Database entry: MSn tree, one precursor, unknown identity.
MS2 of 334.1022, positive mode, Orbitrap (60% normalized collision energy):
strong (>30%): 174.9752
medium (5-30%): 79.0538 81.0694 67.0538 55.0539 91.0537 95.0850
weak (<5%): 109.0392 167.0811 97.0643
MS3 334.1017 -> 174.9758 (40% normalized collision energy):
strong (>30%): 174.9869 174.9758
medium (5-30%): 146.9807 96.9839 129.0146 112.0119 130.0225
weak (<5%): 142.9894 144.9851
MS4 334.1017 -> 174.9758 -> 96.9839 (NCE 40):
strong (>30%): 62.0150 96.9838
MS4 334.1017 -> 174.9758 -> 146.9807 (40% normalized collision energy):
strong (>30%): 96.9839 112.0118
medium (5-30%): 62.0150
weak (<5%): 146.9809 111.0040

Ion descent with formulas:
C15H19ClF2NO3+ -(C8H17NO2)-> C7H2ClF2O+ -(CO)-> C6H2ClF2+
adduct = [M+H]+
formula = C15H18ClF2NO3
smiles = O=C(NC(CCO)C1CCOCC1)c1cc(F)c(F)cc1Cl
